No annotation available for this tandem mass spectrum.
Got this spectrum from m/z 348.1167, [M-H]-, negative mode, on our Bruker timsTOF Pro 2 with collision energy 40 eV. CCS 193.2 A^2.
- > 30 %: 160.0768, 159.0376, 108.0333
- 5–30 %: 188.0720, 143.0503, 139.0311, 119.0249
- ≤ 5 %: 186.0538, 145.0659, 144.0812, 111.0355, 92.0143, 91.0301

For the [M-H]- case the neutral comes to 348.1167 + 1.0073 = 349.1240 Da.
A 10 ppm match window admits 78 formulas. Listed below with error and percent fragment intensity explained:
C17H17F2N3O3 +0.5 ppm, 100%
C14H22Cl2FN5 +1.0 ppm, 100%
C13H16FN9S +1.8 ppm, 100%
Both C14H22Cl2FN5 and C17H17F2N3O3 rationalize the MS/MS pattern to the same extent, and the correct formula is C17H17F2N3O3 (+0.5 ppm, RDBE 10).
Product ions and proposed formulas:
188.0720 C11H10NO2-, loss of C6H6F2N2O
160.0768 C10H10NO-, loss of C7H6F2N2O2
159.0376 C6H5F2N2O-, loss of C11H11NO2
144.0812 C10H10N-, loss of C7H6F2N2O3
143.0503 C10H7O-, loss of C7H9F2N3O2
139.0311 C6H4FN2O-, loss of C11H12FNO2
119.0249 C6H3N2O-, loss of C11H13F2NO2
111.0355 C5H4FN2-, loss of C12H12FNO3
108.0333 C5H4N2O-, loss of C12H12F2NO2
Substructures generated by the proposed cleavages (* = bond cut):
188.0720 *C(=O)NC1c2ccccc2CCC1O
160.0768 *NC1c2ccccc2CCC1O
159.0376 *Nc1ccc(OC(F)F)nc1
144.0812 *NC1c2ccccc2CCC1*
Structure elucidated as O=C(Nc1ccc(OC(F)F)nc1)NC1c2ccccc2CCC1O; its formula is C17H17F2N3O3.
